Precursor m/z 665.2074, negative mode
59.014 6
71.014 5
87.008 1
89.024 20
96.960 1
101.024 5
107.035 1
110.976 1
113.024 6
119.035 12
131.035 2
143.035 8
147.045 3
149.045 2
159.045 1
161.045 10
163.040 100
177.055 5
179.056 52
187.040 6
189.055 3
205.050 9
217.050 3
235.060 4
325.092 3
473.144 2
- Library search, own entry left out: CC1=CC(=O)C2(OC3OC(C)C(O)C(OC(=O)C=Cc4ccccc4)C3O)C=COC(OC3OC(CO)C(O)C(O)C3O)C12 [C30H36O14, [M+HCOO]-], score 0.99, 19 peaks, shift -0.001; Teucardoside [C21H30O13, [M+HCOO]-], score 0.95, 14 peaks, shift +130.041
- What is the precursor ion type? [M+HCOO]-
- Which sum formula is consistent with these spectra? C30H36O14
- Determine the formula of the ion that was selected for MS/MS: C31H37O16-
- Which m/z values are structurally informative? 113.024 = hexuronic-acid or hexose ring fragment; 59.014 = acetate or sugar cross-ring ion
- Double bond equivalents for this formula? 13
- Compound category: Lipids and lipid-like molecules > Prenol lipids > Terpene glycosides
- Canonical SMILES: CC1=CC(=O)C2(OC3OC(C)C(O)C(O)C3OC(=O)C=Cc3ccccc3)C=COC(OC3OC(CO)C(O)C(O)C3O)C12
- Instrument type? Orbitrap ID-X
- Energy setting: NCE 15
